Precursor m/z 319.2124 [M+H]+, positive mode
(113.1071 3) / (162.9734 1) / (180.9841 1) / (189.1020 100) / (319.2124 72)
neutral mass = 318.2056
formula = C17H26N4O2
precursor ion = C17H27N4O2+
fragments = 189.1020 C11H13N2O+; 113.1071 C6H13N2+
groups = amide, alcohol, tertiary amine, pyridine, piperidine, piperazine
smiles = O=C(c1cccnc1N1CCCCC1)N1CCN(CCO)CC1
instrument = Orbitrap ID-X
collision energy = NCE 20
